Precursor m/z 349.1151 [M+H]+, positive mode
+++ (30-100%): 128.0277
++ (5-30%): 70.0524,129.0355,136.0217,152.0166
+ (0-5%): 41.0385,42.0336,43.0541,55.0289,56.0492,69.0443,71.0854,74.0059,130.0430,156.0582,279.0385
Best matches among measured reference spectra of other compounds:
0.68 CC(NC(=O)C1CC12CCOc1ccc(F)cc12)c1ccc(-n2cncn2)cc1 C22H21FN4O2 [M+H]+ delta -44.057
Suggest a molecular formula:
C16H20N4OS2
Which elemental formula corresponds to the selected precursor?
C16H21N4OS2+
Fragmentation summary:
152.0166 C7H6NOS+; 136.0217 C7H6NS+; 129.0355 C4H7N3S+; 128.0277 C4H6N3S+; 43.0541 C3H7+
Which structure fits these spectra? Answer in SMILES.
CC(C)CCSc1nnc(Cn2c(=O)sc3ccccc32)n1C
Which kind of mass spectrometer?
Orbitrap ID-X
Energy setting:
60% (normalized)
